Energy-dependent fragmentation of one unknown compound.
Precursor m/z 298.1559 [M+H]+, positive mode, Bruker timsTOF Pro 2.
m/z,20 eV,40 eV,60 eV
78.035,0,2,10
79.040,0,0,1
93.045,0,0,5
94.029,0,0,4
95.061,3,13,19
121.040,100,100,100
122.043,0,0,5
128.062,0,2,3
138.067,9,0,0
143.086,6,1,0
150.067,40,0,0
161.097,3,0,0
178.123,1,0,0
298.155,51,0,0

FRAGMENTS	150.067 C7H8N3O+, 121.040 C6H5N2O+, 95.061 C5H7N2+, 78.035 C5H4N+
FORMULA	C17H19N3O2
SMILES	N(C(=O)NCC1CCOC1c1ccccc1)c1cccnc1
